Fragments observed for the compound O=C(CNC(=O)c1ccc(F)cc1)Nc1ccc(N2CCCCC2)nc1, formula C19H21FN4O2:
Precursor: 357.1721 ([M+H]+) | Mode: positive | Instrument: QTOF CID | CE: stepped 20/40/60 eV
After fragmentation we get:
m/z 95.030:22, 122.072:8, 123.025:99, 176.119:9, 178.135:59, 188.119:11, 190.134:12, 357.173:100
